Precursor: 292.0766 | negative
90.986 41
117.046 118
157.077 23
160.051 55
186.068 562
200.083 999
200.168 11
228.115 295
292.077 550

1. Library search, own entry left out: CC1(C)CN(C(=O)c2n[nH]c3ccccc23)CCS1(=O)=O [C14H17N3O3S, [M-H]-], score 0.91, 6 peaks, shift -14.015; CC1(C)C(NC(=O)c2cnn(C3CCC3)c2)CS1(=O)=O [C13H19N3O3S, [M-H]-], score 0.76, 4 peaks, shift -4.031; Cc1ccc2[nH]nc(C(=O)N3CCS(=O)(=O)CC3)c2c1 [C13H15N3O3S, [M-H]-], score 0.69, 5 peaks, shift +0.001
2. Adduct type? [M-H]-
3. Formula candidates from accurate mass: C13H15N3O3S (+1.6 ppm), C9H14F2N5O2P (-4.9 ppm), C10H17Cl2N5O (+9.8 ppm); 44 CHNOPSFCl formulas within 10 ppm
4. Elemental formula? C13H15N3O3S
5. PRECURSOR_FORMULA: C13H14N3O3S-
6. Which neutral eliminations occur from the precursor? O2S (sulfur dioxide) to 228.115
7. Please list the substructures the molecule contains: amide, sulfone, benzene ring, pyrazole
8. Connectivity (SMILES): CC1CN(C(=O)c2n[nH]c3ccccc23)CCS1(=O)=O
9. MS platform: Bruker timsTOF Pro 2
10. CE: 20 eV
11. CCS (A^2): 164.5
